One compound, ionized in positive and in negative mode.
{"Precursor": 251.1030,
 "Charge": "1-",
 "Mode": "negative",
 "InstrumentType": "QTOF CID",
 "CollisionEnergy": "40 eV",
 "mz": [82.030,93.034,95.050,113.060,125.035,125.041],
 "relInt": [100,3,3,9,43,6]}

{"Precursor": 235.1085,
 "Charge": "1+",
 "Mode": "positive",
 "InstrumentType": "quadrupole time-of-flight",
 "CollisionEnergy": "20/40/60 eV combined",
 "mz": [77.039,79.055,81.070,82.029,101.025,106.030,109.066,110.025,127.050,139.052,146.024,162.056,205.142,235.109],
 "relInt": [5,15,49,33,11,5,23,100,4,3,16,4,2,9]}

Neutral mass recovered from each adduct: 252.1103 from 251.1030 as [M-H]-; 252.1118 from 235.1085 as [M+H-H2O]+.
Formula: C12H16N2O4
Fragments: from the [M+H-H2O]+ precursor, 146.024 C8H4NO2+; 110.025 C5H4NO2+; 109.066 C7H9O+; 82.029 C4H4NO+; 81.070 C6H9+
Smiles: Cc1ncoc1C(=O)NCC(CC1CC1)C(=O)O
Name: 2-(cyclopropylmethyl)-3-[(4-methyl-1,3-oxazol-5-yl)formamido]propanoic acid
